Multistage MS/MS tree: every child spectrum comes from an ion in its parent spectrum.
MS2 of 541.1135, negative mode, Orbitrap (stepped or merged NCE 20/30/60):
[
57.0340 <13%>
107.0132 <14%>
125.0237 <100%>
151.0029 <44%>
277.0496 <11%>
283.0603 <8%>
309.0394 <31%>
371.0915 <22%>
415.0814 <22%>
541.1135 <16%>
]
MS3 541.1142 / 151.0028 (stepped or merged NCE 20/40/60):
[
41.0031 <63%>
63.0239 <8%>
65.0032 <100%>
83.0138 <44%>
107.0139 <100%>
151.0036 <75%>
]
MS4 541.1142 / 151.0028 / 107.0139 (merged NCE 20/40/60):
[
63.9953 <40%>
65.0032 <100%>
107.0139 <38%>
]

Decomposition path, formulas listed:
C30H21O10-, minus C23H18O6 gives C7H3O4-, minus CO2 gives C6H3O2-
ADDUCT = [M-H]-
FORMULA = C30H22O10
SMILES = O=C1c2c(O)cc(O)cc2OC(c2ccc(O)cc2)C1C1C(=O)c2c(O)cc(O)cc2OC1c1ccc(O)cc1
